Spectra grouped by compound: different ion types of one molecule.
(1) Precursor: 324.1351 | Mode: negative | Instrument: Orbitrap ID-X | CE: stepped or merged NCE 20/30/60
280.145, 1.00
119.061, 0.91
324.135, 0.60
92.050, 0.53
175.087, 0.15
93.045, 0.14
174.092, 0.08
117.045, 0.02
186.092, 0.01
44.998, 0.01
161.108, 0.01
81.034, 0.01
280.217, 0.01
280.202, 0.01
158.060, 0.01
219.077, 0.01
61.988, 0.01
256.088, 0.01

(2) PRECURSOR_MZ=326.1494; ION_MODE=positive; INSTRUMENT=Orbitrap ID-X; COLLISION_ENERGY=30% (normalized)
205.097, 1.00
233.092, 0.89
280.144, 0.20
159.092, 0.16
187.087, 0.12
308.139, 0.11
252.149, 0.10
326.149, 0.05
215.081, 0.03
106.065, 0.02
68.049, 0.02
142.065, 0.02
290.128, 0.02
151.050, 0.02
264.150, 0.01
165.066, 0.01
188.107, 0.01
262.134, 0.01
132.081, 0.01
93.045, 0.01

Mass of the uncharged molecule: 325.1424 from 324.1351 as [M-H]-; 325.1421 from 326.1494 as [M+H]+.
Q: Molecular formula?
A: C18H19N3O3
Q: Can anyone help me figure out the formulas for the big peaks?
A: from the [M-H]- precursor, 280.145 C17H18N3O-; 175.087 C10H11N2O-; 119.061 C7H7N2-; 93.045 C5H5N2-; 92.050 C6H6N-
Q: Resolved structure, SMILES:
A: O=C(O)c1cccc(N2CCCC(C(=O)Nc3ccccc3)C2)n1
